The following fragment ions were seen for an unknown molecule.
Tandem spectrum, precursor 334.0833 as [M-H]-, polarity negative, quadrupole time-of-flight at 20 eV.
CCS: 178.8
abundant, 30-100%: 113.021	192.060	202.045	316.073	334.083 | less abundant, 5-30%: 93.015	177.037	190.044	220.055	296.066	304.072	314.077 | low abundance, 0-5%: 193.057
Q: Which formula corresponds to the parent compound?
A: C16H15F2N3OS
Q: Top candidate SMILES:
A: OCCn1nc(-c2cccs2)cc1NCc1cc(F)ccc1F
